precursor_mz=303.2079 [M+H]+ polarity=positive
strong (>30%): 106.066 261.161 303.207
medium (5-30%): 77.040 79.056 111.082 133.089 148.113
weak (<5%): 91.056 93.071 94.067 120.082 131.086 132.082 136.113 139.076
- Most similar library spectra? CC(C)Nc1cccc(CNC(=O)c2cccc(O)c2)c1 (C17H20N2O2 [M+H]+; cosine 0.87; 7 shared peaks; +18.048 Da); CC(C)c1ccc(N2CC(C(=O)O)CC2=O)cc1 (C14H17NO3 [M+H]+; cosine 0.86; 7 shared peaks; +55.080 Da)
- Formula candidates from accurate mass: C17H31ClO2 (-2.1 ppm), C18H26N2O2 (+4.0 ppm), C13H27ClN6 (+6.8 ppm), C15H27F5 (-8.8 ppm); 13 CHNOPSFCl formulas within 10 ppm
- Best-fit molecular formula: C18H26N2O2
- Composition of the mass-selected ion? C18H27N2O2+
- Which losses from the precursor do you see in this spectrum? C3H6 (propene) to 261.161
- Anything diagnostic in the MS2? 91.056 = benzyl/tropylium, 77.040 = phenyl
- Report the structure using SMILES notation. CC(C)Nc1cccc(CNC(=O)C2(C)CC3CCC2O3)c1
- State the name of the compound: 2-methyl-N-({3-[(propan-2-yl)amino]phenyl}methyl)-7-oxabicyclo[2.2.1]heptane-2-carboxamide
- Instrument: Bruker timsTOF Pro 2
- Collision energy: stepped 20/40/60 eV
- Collision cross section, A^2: 179.0
